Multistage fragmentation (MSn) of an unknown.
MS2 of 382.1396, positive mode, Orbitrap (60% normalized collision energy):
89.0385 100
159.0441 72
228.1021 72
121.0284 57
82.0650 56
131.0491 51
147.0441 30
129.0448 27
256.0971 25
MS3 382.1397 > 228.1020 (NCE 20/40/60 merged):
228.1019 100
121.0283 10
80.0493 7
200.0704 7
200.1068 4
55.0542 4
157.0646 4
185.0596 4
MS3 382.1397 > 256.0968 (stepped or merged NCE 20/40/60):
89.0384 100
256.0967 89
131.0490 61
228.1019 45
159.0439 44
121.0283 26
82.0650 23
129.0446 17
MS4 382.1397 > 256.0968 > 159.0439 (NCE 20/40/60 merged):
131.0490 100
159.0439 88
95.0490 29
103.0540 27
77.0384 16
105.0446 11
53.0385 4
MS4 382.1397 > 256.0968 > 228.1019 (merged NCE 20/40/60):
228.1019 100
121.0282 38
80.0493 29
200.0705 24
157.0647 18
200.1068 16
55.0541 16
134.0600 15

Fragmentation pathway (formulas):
C20H20N3O5+ -(C6H6N2O3)-> C14H14NO2+
C20H20N3O5+ -(C5H6N2O2)-> C15H14NO3+ -(CO)-> C14H14NO2+
ADDUCT: [M+H]+
FORMULA: C20H19N3O5
SMILES: COc1cncc(OC2CCCN(C(=O)c3cc(=O)c4ccccc4o3)C2)n1
